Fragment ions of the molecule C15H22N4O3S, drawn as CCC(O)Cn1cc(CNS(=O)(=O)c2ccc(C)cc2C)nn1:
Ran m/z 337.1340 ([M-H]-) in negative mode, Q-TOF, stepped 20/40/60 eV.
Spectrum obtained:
# ProductMz I(rel)
337.133 100
279.089 19
184.043 78
184.036 10
125.016 9
79.981 11
CCS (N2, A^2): 192.5
